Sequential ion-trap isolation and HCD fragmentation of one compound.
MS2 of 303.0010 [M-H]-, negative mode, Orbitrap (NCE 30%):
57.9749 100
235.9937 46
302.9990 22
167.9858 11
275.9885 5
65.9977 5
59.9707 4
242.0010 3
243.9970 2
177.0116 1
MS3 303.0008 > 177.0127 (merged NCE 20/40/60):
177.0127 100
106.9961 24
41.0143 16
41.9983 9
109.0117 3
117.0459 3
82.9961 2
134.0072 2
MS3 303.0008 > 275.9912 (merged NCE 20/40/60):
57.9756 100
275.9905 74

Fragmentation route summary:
C12H7N4O2S2- -(C4H2N2OS)-> C8H5N2OS-
C12H7N4O2S2- -(CHN)-> C11H6N3O2S2-
{"formula": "C12H8N4O2S2", "smiles": "C1(C#N)C(=O)Nc2[nH]c(=S)[nH]c(=O)c2C1c1cccs1"}
